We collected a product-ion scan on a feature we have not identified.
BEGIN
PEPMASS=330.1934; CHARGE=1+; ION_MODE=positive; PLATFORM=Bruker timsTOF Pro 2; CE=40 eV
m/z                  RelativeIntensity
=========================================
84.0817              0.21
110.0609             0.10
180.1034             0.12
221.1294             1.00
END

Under [M+H]+, neutral M equals 330.1934 - 1.0073 = 329.1861 Da.
25 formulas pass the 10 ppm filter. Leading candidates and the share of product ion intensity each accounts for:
C14H24FN5O3 -0.6 ppm, 100%
C15H28N3O3P -2.1 ppm, 100%
C17H23N5O2 +2.9 ppm, 100%
C11H25F2N5O4 -4.1 ppm, 100%
Tie-break: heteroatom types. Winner C17H23N5O2 (+2.9 ppm, RDBE 9); runner-up C14H24FN5O3 needs more element kinds.
Main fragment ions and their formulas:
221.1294 C12H17N2O2+, loss of C5H7N3
180.1034 C10H14NO2+, loss of C7H10N4
110.0609 C6H8NO+, loss of C11H16N4O
84.0817 C5H10N+, loss of C12H14N4O2
With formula C17H23N5O2, the structure that explains the spectrum is Cc1noc(C)c1CC(=O)N1CCCC1Cn1cc(C2CC2)nn1.
